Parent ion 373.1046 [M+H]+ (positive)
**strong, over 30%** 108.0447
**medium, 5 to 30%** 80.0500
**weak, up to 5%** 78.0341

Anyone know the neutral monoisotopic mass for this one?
372.0965
Candidate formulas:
C15H17FN2O8 (+1.2 ppm), C16H16ClF3N4O (+2.3 ppm), C12H22Cl2F4N2O2 (-5.7 ppm), C15H26ClFO3S2 (-6.1 ppm); 149 CHNOPSFCl formulas within 10 ppm
Neutral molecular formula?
C16H16ClF3N4O
Identify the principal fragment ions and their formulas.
108.0447 C6H6NO+; 80.0500 C5H6N+
Determine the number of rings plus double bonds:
9
What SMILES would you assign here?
Cn1cccc1C(=O)N1CCN(c2ncc(C(F)(F)F)cc2Cl)CC1
Any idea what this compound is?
1-[3-chloro-5-(trifluoromethyl)pyridin-2-yl]-4-(1-methyl-1H-pyrrole-2-carbonyl)piperazine
Instrument:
Bruker timsTOF Pro 2
Collision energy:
60 eV
Collision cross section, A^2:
179.4
